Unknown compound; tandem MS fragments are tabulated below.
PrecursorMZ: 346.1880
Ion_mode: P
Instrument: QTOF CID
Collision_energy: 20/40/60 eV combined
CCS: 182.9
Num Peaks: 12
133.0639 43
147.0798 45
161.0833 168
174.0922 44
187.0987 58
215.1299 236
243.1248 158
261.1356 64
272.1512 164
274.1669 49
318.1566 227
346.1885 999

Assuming [M+H]+, what neutral mass results? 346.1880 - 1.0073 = 345.1807 Da.
At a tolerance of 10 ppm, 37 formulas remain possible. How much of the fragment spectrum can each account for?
C14H24FN5O4 -1.5 ppm, 100%
C17H23N5O3 +1.8 ppm, 100%
C11H24N9O2P +4.8 ppm, 100%
C12H21F2N9O -8.7 ppm, 100%
Coverage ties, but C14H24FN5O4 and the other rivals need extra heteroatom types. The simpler C17H23N5O3 is right (+1.8 ppm; RDBE 9).
Annotated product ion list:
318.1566 C15H20N5O3+, loss of ethylene (C2H4)
272.1512 C14H18N5O+, loss of C3H6O2
243.1248 C13H15N4O+, loss of C4H9NO2
215.1299 C12H15N4+, loss of C5H9NO3
161.0833 C8H9N4+, loss of C9H15NO3
Answer: C17H23N5O3, CCOC(=O)CNC(=O)C1CCN(c2ccnc3c2cnn3C)CC1
Some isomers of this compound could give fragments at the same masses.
